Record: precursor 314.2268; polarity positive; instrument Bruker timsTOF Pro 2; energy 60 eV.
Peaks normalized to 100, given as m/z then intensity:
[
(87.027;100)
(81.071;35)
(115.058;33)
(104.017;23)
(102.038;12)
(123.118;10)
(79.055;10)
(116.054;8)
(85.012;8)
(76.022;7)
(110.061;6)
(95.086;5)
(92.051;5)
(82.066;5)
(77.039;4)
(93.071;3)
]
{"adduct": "[M+H]+", "formula": "C16H31N3OS", "smiles": "CC1SCCN(C(=O)NC2CC(C)(C)NC(C)(C)C2)C1C"}
